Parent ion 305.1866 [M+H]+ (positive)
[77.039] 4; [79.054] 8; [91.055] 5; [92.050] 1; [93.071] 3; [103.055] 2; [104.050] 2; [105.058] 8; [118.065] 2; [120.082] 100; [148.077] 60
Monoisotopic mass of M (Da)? 304.1787. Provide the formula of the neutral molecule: C17H24N2O3. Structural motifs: amide, aniline nitrogen, benzene ring, morpholine. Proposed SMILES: N1(C(=O)c2cccc(N(C)C)c2)CCOC(C2CCCO2)C1. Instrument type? Bruker timsTOF Pro 2. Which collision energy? 40 eV. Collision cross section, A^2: 171.4.
